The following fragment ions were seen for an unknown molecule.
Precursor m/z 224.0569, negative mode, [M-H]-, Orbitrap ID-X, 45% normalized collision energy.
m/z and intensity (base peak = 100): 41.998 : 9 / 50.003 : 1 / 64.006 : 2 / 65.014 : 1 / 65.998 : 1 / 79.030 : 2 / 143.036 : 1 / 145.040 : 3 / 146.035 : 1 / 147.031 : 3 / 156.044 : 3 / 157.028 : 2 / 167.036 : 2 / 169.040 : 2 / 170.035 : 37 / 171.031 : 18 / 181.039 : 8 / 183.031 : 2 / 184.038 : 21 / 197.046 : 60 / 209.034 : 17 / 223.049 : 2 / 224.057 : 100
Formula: C11H7N5O
Smiles: n1c(C)c(C#N)c2[nH]c(=O)c3cccnc3n12
Name: KDM4D-IN-1
